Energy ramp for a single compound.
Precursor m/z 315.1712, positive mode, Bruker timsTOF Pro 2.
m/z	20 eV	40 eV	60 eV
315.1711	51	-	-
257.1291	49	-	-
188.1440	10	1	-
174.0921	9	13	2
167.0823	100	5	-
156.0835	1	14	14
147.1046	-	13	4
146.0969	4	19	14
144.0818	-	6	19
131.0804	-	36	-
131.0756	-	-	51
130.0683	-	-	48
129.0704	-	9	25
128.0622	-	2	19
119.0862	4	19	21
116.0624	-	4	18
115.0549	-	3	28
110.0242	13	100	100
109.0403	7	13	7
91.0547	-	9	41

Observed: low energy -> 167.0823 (C8H11N2O2+) base peak; high energy -> 110.0242 (C5H4NO2+) base peak.
adduct: [M+H]+
fragments: 257.1291 C15H17N2O2+, 188.1440 C13H18N+, 174.0921 C11H12NO+, 167.0823 C8H11N2O2+, 156.0835 C11H10N+, 147.1046 C10H13N+, 146.0969 C10H12N+, 144.0818 C10H10N+
formula: C18H22N2O3
smiles: Cc1ccc(C)c(C2CN(C(=O)c3cc(C)on3)C(C)CO2)c1
